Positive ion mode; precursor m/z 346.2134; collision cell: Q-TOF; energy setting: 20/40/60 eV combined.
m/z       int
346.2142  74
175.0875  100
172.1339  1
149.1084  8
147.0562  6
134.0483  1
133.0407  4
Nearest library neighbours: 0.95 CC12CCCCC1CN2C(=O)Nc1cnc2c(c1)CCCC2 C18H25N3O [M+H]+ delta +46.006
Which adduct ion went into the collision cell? [M+H]+
From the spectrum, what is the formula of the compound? C19H27N3O3
What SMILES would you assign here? O=C(NCC1CCC2(CCOCC2)O1)Nc1cnc2c(c1)CCCC2
